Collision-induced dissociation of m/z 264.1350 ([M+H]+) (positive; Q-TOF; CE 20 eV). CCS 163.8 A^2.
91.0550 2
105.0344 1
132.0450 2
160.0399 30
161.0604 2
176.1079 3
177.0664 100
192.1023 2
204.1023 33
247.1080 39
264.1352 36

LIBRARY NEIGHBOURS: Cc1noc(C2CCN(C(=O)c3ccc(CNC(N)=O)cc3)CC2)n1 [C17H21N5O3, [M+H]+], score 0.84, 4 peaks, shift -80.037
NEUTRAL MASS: 263.1270
FORMULA: C13H17N3O3
FRAGMENTS: 247.1080 C13H15N2O3+, 204.1023 C12H14NO2+, 177.0664 C9H9N2O2+, 160.0399 C9H6NO2+
NAME: {[4-(morpholine-4-carbonyl)phenyl]methyl}urea
SMILES: C1CN(C(=O)c2ccc(CNC(N)=O)cc2)CCO1
